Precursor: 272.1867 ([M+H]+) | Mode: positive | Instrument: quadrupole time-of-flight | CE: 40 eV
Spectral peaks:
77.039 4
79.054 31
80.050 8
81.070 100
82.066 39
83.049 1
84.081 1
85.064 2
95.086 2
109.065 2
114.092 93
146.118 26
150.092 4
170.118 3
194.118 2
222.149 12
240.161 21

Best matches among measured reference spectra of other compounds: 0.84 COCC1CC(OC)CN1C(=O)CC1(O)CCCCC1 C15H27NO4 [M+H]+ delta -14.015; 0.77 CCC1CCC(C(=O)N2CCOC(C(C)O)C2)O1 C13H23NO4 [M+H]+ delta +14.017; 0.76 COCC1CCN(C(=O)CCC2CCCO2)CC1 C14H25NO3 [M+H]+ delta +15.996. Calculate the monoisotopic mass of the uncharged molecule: 271.1784. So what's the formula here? C14H25NO4. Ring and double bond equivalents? 3. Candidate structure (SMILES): COCC1CC(OC)CN1C(=O)C1CCC(O)CC1.
